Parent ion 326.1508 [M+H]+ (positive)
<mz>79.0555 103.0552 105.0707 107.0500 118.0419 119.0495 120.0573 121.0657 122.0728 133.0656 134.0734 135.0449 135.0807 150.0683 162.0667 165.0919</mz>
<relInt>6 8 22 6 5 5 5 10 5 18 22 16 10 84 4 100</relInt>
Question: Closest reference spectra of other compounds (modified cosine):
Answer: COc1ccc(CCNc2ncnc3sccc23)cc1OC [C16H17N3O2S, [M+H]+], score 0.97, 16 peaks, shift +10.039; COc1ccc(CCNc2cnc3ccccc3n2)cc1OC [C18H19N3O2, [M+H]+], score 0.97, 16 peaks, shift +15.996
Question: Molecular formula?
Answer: C18H19N3O3
Question: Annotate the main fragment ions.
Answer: 165.0919 C10H13O2+; 134.0734 C7H8N3+; 105.0707 C8H9+
Question: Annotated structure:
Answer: COc1ccc(CCNc2nc3ccccc3c(=O)[nH]2)cc1OC
Question: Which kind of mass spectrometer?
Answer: Bruker timsTOF Pro 2
Question: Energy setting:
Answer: 40 eV
Question: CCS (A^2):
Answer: 168.7
